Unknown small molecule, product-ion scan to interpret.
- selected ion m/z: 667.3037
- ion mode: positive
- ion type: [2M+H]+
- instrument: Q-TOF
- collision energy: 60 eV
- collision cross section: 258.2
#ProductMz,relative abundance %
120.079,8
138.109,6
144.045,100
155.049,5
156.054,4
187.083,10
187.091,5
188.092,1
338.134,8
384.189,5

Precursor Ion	C40H39N6O4+
Fragments	155.049 C11H7O+; 144.045 C9H6NO+; 120.079 C8H10N+
Formula	C20H19N3O2
Rdbe	13
Smiles	Cc1ccccc1C1C(=O)NCCN1C(=O)c1cccc(CC#N)c1
Name	2-{3-[2-(2-methylphenyl)-3-oxopiperazine-1-carbonyl]phenyl}acetonitrile
